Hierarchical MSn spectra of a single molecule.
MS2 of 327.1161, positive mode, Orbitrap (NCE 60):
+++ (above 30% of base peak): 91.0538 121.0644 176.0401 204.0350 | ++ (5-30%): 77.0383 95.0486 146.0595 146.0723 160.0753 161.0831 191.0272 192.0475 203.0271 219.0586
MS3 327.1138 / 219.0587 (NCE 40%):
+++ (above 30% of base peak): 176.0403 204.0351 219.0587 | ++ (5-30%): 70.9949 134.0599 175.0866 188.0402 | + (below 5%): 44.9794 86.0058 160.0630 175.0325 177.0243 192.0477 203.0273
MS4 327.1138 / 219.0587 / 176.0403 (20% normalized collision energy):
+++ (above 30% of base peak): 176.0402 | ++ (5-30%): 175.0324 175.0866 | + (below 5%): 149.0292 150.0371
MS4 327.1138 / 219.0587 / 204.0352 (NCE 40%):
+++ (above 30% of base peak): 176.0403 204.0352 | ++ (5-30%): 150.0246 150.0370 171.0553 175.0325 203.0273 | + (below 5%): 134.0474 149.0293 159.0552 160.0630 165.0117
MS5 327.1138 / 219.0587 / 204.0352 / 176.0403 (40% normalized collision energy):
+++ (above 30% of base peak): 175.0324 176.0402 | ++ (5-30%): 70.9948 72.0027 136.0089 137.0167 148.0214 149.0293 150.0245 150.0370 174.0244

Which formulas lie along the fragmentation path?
C18H19N2O2S+, minus C7H8O gives C11H11N2OS+, minus C2H3O gives C9H8N2S+
C18H19N2O2S+, minus C7H8O gives C11H11N2OS+, minus CH3 gives C10H8N2OS+, minus CO gives C9H8N2S+
{"adduct": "[M+H]+", "formula": "C18H18N2O2S", "smiles": "s1cc(Cc2cccc(OC)c2)nc1Nc1ccc(OC)cc1"}
